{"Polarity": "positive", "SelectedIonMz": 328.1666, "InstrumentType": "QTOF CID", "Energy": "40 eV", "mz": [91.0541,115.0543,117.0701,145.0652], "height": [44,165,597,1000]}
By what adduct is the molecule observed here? [M+H]+. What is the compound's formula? C18H21N3O3. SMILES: Cc1noc(C2C(C)OCCN2C(=O)c2cccc3c2CCC3)n1.
